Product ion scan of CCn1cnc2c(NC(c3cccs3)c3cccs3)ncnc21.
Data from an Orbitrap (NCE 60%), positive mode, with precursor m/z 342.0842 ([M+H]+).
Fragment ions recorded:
44.979  9, 91.054  3, 112.022  4, 119.035  5, 134.019  5, 135.026  30, 146.046  3, 147.026  4, 147.067  6, 178.999  100, 230.050  2
